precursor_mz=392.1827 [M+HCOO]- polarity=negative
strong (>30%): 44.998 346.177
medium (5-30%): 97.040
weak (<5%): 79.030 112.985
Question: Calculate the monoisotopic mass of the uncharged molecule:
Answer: 347.1845
Question: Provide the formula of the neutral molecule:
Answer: C18H25N3O4
Question: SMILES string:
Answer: CCCCOc1ccc(C(C)NC(=O)c2cc(=O)[nH]n2C)cc1OC
Question: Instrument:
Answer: Orbitrap ID-X
Question: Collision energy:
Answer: NCE 20
